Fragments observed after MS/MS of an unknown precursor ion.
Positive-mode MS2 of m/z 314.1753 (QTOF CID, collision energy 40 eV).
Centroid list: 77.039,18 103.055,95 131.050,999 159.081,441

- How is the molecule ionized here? [M+H]+
- Theoretical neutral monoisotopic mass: 313.1678
- Elemental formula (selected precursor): C19H24NO3+
- Peak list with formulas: 159.081 C11H11O+; 131.050 C9H7O+; 103.055 C8H7+
- Can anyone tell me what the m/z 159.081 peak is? C11H11O+
- For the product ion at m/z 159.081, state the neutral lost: C8H13NO2
- Formula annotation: C19H23NO3
- Ring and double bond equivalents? 9
- What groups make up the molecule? carboxylic acid; amide; benzene ring; pyrrolidine
- SMILES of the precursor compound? O=C(O)C1CN(C(=O)c2ccc(C3CCC3)cc2)CC1C1CC1
